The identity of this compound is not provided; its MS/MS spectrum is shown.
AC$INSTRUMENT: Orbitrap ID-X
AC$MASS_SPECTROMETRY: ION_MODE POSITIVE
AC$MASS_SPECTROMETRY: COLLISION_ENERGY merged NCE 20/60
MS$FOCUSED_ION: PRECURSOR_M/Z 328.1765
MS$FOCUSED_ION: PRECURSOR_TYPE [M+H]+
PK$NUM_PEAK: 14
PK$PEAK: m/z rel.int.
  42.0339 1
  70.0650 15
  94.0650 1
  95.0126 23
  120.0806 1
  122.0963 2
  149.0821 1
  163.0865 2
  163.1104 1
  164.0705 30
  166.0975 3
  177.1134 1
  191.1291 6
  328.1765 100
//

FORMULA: C17H21N5O2
SMILES: O=C(c1ccco1)N1CCN(c2cnnc(N3CCCC3)c2)CC1
